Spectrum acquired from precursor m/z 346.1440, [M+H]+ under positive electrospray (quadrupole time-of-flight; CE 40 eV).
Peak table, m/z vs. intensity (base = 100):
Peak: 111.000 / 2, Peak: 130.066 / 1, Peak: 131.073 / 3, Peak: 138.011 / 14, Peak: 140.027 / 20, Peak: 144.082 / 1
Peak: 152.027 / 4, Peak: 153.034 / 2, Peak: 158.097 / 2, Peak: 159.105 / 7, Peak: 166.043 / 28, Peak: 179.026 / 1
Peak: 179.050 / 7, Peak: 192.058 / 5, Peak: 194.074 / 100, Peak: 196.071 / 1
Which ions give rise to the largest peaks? 194.074 C11H13ClN+, 192.058 C11H11ClN+, 166.043 C9H9ClN+, 159.105 C11H13N+, 152.027 C8H7ClN+, 140.027 C7H7ClN+, 138.011 C7H5ClN+. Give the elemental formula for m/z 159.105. C11H13N+. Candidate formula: C17H20ClN5O. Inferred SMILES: CN(C(=O)c1nccnc1N)C1CCN(c2ccc(Cl)cc2)CC1.
